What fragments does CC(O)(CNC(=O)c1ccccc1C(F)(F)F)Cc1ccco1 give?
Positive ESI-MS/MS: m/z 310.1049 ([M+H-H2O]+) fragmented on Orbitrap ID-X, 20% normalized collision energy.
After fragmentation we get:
81.033 7 C5H5O+
93.070 6 C7H9+
121.065 100 C8H9O+
173.021 14 C8H4F3O+
242.079 3 C12H11F3NO+
310.105 11 C16H15F3NO2+
